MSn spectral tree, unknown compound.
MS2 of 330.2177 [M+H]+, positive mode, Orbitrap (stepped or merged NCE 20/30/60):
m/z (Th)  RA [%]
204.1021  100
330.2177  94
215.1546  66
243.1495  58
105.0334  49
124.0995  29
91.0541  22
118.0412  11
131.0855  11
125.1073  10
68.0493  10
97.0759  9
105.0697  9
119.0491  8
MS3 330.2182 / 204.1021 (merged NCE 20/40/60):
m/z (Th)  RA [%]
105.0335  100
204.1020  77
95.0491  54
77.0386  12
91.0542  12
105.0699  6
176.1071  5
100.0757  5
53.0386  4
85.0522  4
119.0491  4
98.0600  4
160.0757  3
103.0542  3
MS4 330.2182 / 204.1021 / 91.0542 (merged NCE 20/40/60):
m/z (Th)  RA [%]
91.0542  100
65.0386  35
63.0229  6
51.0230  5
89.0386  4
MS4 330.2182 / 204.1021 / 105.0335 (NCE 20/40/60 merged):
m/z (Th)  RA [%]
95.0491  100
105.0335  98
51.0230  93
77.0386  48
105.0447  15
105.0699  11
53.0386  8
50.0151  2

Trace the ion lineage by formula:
C19H28N3O2+, minus C7H14N2 gives C12H14NO2+, minus C5H7NO2 gives C7H7+
C19H28N3O2+, minus C7H14N2 gives C12H14NO2+, minus C5H9NO gives C7H5O+
FORMULA: C19H27N3O2
CLASS: Benzenoids > Benzene and substituted derivatives > Benzoic acids and derivatives
SMILES: O=C(c1ccc(CN2CCOCC2)cc1)N1CCN(C2CC2)CC1
NAME: Bavisant
